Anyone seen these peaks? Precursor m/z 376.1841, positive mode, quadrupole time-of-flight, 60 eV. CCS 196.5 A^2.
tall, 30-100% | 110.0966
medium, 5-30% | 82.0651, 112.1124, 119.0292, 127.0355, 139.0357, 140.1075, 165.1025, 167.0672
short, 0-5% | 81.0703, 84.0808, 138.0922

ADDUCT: [M+H]+
NEUTRAL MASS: 375.1758
FRAGMENTS: 140.1075 C8H14NO+, 139.0357 C8H5F2+, 127.0355 C7H5F2+, 112.1124 C7H14N+, 110.0966 C7H12N+
FORMULA: C20H23F2N3O2
SMILES: Fc1ccc(C2(c3nc(C4CN5CCCCC5CO4)no3)CCC2)c(F)c1
NAME: 5-[1-(2,4-difluorophenyl)cyclobutyl]-3-[(3R)-octahydropyrido[2,1-c][1,4]oxazin-3-yl]-1,2,4-oxadiazole
